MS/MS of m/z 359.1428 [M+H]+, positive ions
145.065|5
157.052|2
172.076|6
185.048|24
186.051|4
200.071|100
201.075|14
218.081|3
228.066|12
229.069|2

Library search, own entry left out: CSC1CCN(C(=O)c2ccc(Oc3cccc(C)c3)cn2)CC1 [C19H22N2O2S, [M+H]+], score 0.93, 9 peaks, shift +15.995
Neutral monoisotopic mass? 358.1351
Candidate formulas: C19H22N2O3S (+1.1 ppm), C15H26F3O2PS (+3.4 ppm), C18H27ClO3S (-4.0 ppm), C16H18N6O4 (-9.6 ppm); 91 CHNOPSFCl formulas within 10 ppm
Q: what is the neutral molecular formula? C19H22N2O3S
Annotate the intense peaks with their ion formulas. 228.066 C13H10NO3+; 200.071 C12H10NO2+; 185.048 C11H7NO2+; 172.076 C11H10NO+
Identify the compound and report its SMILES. COc1cccc(Oc2ccc(C(=O)N3CCC(SC)CC3)nc2)c1
Instrument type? Bruker timsTOF Pro 2
Which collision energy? 40 eV
CCS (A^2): 189.9
